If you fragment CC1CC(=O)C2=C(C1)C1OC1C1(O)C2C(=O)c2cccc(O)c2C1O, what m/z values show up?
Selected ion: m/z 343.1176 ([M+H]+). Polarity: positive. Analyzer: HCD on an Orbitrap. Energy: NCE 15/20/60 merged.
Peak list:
+++ (> 30 %): 325.107, 283.097, 177.091, 149.023. ++ (5–30 %): 343.118, 307.097, 297.113, 279.102, 269.117, 209.060, 181.065, 175.039, 121.028, 107.049, 93.033, 91.054, 83.049, 69.033, 65.038.
